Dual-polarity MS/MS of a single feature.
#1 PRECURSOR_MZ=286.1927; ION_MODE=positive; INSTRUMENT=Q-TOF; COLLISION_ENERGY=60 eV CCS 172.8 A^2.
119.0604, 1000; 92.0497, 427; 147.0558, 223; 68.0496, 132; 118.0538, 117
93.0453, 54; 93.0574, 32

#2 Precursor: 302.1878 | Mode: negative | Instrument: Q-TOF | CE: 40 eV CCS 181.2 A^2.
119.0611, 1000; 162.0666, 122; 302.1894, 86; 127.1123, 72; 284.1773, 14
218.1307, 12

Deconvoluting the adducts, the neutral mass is 303.1960 from 286.1927 as [M+H-H2O]+; 303.1951 from 302.1878 as [M-H]-.
formula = C17H25N3O2
fragments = from the [M-H]- precursor, 162.0666 C8H8N3O-; 127.1123 C8H15O-; 119.0611 C7H7N2-
smiles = CC(C)(CNC(=O)c1cnc(C2CC2)nc1)C1(O)CCCC1
